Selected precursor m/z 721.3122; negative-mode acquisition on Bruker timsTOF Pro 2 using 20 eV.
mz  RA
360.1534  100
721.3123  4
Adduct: [2M-H]-
Neutral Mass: 361.1602
Formula: C19H21F2N3O2
